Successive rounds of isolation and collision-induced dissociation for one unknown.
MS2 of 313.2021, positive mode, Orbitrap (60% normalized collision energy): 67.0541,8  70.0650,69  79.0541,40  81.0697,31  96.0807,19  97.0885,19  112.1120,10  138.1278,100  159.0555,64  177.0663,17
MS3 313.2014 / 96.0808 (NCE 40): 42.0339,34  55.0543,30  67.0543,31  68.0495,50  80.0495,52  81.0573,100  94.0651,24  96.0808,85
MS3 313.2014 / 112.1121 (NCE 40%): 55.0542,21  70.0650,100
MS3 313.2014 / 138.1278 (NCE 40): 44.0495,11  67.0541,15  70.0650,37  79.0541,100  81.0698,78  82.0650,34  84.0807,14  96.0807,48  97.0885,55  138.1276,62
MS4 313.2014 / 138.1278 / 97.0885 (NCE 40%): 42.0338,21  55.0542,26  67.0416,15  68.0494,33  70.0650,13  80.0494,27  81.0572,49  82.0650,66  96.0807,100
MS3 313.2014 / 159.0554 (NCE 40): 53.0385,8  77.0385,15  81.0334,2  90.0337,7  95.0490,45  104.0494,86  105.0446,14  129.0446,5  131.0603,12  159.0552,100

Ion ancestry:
C18H25N4O+, minus C12H15N3O gives C6H10N+
C18H25N4O+, minus C11H11N3O gives C7H14N+
C18H25N4O+, minus C9H9N3O gives C9H16N+, minus C3H5 gives C6H11N+
C18H25N4O+, minus C9H18N2 gives C9H7N2O+
Precursor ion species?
[M+H]+
Predicted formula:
C18H24N4O
What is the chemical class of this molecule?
Organoheterocyclic compounds > Benzopyrazoles > Indazoles
Structure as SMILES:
CN1C2CCCC1CC(NC(=O)c1nn(C)c3ccccc13)C2
